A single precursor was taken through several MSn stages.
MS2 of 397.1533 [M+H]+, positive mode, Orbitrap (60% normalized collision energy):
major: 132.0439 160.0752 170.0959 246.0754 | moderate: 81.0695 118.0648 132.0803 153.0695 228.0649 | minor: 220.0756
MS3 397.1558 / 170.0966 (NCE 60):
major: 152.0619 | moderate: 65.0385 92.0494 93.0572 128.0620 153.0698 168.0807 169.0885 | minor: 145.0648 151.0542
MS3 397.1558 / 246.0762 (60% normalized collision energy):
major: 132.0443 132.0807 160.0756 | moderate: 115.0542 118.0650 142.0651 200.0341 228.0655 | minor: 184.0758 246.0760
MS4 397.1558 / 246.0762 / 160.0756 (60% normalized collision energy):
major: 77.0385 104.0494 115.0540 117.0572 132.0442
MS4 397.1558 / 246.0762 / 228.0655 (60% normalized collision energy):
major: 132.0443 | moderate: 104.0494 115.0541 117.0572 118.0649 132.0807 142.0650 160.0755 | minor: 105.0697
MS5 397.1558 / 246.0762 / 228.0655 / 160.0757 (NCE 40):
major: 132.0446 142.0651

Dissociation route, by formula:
C25H21N2O3+, minus C13H9NO3 gives C12H12N+
Neutral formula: C25H20N2O3. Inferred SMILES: O=C(Nc1ccccc1-c1ccccc1)c1c(O)c2cccc3c2n(c1=O)CCC3.
